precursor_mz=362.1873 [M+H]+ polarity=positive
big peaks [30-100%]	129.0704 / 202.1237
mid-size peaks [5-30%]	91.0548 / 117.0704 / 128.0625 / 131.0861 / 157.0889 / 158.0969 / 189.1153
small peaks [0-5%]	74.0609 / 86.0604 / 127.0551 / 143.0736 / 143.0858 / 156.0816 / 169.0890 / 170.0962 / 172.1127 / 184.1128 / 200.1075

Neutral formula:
C19H24FN3O3
The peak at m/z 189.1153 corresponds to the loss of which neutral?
C7H10FN2O2
Canonical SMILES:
C1CN(C(=O)C2COCCN2CC)CCC1c1noc2cc(F)ccc12
What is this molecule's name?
3-[1-(4-ethylmorpholine-3-carbonyl)piperidin-4-yl]-6-fluoro-1,2-benzoxazole
Instrument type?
Bruker timsTOF Pro 2
Collision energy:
40 eV
Collision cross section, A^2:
184.9
